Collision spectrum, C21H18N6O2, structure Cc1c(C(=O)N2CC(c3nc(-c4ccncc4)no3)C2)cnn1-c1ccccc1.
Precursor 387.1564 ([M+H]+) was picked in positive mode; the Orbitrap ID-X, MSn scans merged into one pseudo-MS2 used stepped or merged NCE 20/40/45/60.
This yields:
Product m/z: 42.0339,52.0308,66.0338,79.0416,105.0446,120.0555,121.0395,174.0662,185.0710,387.1562
rel_int: 2,5,6,11,7,5,100,93,8,31
label: C2H4N+,-,C4H4N+,C5H5N+,-,C6H6N3+,C6H5N2O+,C9H8N3O+,C11H9N2O+,C21H19N6O2+
